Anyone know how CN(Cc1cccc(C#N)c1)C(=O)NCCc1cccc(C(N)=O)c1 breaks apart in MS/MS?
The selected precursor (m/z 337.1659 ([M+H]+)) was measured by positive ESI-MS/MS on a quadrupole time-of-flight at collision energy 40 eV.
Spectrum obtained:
mz:89.039 ab:2 C7H5+ | mz:91.054 ab:2 C7H7+ | mz:103.054 ab:7 C8H7+ | mz:105.070 ab:5 C8H9+ | mz:116.050 ab:100 C8H6N+ | mz:118.065 ab:10 C8H8N+ | mz:131.050 ab:17 C9H7O+ | mz:133.066 ab:6 C9H9O+ | mz:145.077 ab:74 C9H9N2+ | mz:146.061 ab:7 C9H8NO+ | mz:147.092 ab:5 C9H11N2+ | mz:148.076 ab:3 C9H10NO+ | mz:174.056 ab:40 C10H8NO2+ | mz:263.118 ab:4 C17H15N2O+ | mz:292.144 ab:3 C18H18N3O+
